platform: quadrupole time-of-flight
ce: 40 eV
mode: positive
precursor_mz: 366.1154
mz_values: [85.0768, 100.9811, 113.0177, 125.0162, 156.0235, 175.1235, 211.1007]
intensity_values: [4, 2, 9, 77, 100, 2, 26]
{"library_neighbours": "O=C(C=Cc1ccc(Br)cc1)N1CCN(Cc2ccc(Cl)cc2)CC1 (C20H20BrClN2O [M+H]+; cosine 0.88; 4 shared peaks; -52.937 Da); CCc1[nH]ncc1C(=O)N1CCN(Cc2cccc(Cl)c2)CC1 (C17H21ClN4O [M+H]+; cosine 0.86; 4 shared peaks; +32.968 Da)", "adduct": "[M+H]+", "neutral_mass": "365.1077", "candidate_formulas": "C16H20ClN5OS (+1.1 ppm), C10H16FN7O7 (-3.8 ppm), C12H24N5O2PS2 (-7.6 ppm); 105 CHNOPSFCl formulas within 10 ppm", "formula": "C16H20ClN5OS", "rdbe": "9", "smiles": "C1CN(C(=O)Nc2nnc(CC)s2)CCN1Cc1ccc(Cl)cc1"}
